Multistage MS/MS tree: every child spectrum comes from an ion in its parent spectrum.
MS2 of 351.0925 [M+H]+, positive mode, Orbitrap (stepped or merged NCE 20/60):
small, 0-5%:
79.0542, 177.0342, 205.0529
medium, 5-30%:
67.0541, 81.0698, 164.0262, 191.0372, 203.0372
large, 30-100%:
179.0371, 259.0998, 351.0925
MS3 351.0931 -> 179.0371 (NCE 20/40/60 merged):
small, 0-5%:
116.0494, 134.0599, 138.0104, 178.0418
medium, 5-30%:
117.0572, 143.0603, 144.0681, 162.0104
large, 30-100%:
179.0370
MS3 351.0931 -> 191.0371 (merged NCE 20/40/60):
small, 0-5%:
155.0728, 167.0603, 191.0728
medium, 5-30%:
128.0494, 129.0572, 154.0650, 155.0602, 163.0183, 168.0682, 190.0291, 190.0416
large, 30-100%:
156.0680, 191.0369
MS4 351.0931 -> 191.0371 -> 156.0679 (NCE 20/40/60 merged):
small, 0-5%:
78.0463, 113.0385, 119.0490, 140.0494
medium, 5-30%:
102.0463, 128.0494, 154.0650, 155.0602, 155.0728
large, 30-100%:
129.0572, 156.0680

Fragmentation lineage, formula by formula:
C17H20ClN2O2S+ -(C8H12O2S)-> C9H8ClN2+
C17H20ClN2O2S+ -(C7H12O2S)-> C10H8ClN2+ -(Cl)-> C10H8N2+
1. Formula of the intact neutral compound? C17H19ClN2O2S
2. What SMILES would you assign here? O=S1(=O)CCC2(CCCN(c3ccnc4cc(Cl)ccc34)C2)C1
